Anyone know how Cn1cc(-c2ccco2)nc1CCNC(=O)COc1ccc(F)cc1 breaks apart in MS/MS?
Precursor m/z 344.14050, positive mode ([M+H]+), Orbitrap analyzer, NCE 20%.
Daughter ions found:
344.14004:100[C18H19FN3O3+] 233.11589:2 175.08646:19[C10H11N2O+] 174.07875:3[C10H10N2O+]
